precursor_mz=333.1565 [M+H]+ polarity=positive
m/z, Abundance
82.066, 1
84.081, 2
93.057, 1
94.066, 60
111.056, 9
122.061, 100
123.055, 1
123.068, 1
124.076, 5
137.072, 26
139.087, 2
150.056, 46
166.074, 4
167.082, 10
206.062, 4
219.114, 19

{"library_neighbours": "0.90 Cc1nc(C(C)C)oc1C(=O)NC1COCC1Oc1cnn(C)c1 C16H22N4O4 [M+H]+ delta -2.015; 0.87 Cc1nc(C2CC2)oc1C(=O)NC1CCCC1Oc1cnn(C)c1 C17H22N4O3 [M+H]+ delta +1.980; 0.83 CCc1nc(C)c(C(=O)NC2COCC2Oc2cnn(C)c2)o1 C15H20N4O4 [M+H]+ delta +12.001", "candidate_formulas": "C9H17F5N8 (-1.2 ppm), C16H20N4O4 (+2.3 ppm), C12H25FO9 (+2.9 ppm), C10H22F2N4O6 (-4.6 ppm), C11H20F4N4O3 (+6.2 ppm); 48 CHNOPSFCl formulas within 10 ppm", "formula": "C16H20N4O4", "precursor_ion": "C16H21N4O4+", "smiles": "Cc1nc(C2CC2)oc1C(=O)NC1COCC1Oc1cnn(C)c1", "instrument": "Bruker timsTOF Pro 2", "collision_energy": "40 eV", "ccs": "179.5"}
